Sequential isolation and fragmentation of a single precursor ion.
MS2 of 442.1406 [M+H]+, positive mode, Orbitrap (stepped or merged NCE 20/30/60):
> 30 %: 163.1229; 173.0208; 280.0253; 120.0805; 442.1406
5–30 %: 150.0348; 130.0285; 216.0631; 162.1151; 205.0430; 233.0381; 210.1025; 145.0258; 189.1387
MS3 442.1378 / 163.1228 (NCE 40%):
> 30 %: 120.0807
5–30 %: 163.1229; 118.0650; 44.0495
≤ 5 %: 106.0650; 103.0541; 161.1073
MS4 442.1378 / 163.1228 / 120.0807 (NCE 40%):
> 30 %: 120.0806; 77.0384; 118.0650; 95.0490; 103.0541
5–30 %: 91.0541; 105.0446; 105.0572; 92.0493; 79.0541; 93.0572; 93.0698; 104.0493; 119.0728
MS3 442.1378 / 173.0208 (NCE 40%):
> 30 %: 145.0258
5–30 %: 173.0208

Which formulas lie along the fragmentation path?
C20H23F3N3O3S+, minus C10H8F3NO3S gives C10H15N2+, minus C2H5N gives C8H10N+
C20H23F3N3O3S+, minus C12H19N3O2S gives C8H4F3O+
Formula: C20H22F3N3O3S
Smiles: O=C(NCCS(=O)(=O)N1CCN(c2ccccc2)CC1)c1ccccc1C(F)(F)F
